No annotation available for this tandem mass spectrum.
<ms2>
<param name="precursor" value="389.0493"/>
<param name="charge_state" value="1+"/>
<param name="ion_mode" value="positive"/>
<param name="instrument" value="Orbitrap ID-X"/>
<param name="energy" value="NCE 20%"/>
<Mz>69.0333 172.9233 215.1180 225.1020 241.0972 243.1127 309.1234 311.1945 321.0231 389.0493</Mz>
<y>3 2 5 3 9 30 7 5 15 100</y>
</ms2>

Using [M+H]+, the arithmetic 389.0493 - 1.0073 gives 388.0420 Da for M.
Allowing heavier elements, C18H17BrN2O3 fits at -0.6 ppm (RDBE 11).
Peak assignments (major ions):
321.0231 C14H14BrN2O2+, loss of C4H4O
309.1234 C18H17N2O3+, loss of hydrogen bromide (BrH)
243.1127 C14H15N2O2+, loss of C4H3BrO
241.0972 C14H13N2O2+, loss of C4H5BrO
215.1180 C13H15N2O+, loss of C5H3BrO2
69.0333 C4H5O+, loss of C14H13BrN2O2
Q: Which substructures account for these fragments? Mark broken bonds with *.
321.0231 *N1CCCc2ccc(NC(=O)c3ccc(Br)o3)cc21
309.1234 *c1ccc(C(=O)Nc2ccc3c(c2)N(C(=O)C2CC2)CCC3)o1
243.1127 *C(=O)Nc1ccc2c(c1)N(C(=O)C1CC1)CCC2
241.0972 *C(=O)Nc1ccc2c(c1)N(C(=O)C1CC1)CCC2
Answer: C18H17BrN2O3, C1CCc2ccc(NC(=O)c3ccc(Br)o3)cc2N1C(=O)C1CC1
